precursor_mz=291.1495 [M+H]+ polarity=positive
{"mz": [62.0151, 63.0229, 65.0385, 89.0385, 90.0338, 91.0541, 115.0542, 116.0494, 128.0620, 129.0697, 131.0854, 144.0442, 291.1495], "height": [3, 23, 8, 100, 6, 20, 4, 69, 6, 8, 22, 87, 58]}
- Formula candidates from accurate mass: C19H18N2O (+1.1 ppm), C11H19F5N2O (+1.6 ppm), C11H22N4O3S (+3.3 ppm); 10 CHNOPSFCl formulas within 5 ppm
- Elemental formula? C19H18N2O
- Any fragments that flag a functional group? 91.0541 = benzyl/tropylium
- Write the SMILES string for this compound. Cc1c(C#N)cccc1C(=O)N1CCC(c2ccccc2)C1
- Instrument: Orbitrap ID-X, MSn scans merged into one pseudo-MS2
- CE: NCE 20/40/45/60 merged
